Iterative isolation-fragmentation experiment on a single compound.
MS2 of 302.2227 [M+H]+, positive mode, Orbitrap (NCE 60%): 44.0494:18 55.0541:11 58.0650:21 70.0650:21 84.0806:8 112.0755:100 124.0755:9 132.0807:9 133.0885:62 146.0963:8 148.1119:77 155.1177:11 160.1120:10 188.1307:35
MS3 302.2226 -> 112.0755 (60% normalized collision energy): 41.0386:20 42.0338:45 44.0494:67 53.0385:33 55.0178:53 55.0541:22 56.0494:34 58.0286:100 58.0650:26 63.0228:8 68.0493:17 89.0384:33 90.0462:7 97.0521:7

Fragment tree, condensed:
C18H28N3O+ -(C12H18N2)-> C6H10NO+
- Best-fit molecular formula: C18H27N3O
- Please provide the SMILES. Cc1cccc(N2CCN(CC3CC(=O)N(C)C3)CC2)c1C
